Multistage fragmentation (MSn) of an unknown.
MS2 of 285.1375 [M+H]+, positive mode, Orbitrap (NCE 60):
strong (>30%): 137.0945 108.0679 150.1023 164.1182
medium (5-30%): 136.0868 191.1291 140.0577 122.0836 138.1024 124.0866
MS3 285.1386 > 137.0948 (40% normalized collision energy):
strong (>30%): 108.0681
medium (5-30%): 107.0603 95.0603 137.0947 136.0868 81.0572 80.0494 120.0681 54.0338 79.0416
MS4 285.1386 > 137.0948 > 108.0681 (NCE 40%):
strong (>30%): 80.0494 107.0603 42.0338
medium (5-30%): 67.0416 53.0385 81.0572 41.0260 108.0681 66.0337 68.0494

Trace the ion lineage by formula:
C12H21N4O2S+ -(C5H10NO2S)-> C7H11N3+ -(CH3N)-> C6H8N2+
Question: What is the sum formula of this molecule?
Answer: C12H20N4O2S
Question: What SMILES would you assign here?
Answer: CCS(=O)(=O)N1CCN(c2cc(C)nc(C)n2)CC1
